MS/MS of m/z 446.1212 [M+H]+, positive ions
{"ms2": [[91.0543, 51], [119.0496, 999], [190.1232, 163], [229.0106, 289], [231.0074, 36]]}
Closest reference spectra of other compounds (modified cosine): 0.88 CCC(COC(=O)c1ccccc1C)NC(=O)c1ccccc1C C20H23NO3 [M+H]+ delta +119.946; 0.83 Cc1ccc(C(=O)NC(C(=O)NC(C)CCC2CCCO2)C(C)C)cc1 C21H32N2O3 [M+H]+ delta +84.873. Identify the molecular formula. C21H23N3O4S2. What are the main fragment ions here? 190.1232 C12H16NO+, 119.0496 C8H7O+, 91.0543 C7H7+. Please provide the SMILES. Cc1cccc(C(=O)NC(C(=O)Nc2nc3ccc(S(C)(=O)=O)cc3s2)C(C)C)c1. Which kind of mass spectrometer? Bruker timsTOF Pro 2. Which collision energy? 40 eV. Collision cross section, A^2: 217.8.
